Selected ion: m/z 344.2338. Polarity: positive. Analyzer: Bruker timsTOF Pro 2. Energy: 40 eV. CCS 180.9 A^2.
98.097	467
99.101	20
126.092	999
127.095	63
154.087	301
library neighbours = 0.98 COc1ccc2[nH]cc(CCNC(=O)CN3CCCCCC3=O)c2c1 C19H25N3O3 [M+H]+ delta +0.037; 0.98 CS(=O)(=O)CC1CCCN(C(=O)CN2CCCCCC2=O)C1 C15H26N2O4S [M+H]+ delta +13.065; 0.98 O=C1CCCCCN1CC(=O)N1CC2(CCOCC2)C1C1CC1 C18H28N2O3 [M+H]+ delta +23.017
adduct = [M+H]+
formula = C20H29N3O2
precursor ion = C20H30N3O2+
name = 1-(2-{4-[(3-methylphenyl)amino]piperidin-1-yl}-2-oxoethyl)azepan-2-one
smiles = Cc1cccc(NC2CCN(C(=O)CN3CCCCCC3=O)CC2)c1
